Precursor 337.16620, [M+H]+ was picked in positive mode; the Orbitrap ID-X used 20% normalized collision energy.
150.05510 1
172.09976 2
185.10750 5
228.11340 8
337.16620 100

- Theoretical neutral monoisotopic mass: 336.1586
- State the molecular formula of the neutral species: C19H20N4O2
- Structure, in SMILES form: C1CC1c1cc(C(=O)NCCc2ccc(-c3ccnn3C)cc2)no1
